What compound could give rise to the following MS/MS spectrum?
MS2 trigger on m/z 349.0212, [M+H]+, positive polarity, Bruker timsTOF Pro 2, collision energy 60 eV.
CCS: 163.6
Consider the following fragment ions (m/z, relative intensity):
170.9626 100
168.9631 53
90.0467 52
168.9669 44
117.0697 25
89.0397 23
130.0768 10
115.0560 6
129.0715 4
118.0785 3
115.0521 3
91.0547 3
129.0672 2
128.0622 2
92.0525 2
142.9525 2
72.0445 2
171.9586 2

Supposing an [M+H]+ ion, M works out to 349.0212 - 1.0073 = 348.0139 Da.
Allowing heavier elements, C12H17BrN2O3S fits at -1.2 ppm (RDBE 5).
Sub-formulas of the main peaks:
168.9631 C7H6Br+, loss of C5H12N2O3S
118.0785 C9H10+, loss of C3H8BrN2O3S
117.0697 C9H9+, loss of C3H9BrN2O3S
90.0467 C7H6+, loss of C5H12BrN2O3S
89.0397 C7H5+, loss of C5H13BrN2O3S
Fragment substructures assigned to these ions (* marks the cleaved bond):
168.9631 *Cc1ccccc1Br
118.0785 *c1ccccc1CC(*)C
117.0697 *c1ccccc1CC(*)C
90.0467 *Cc1ccccc1*
This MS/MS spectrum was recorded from CNS(=O)(=O)CC(=O)NC(C)Cc1ccccc1Br, which has the formula C12H17BrN2O3S.
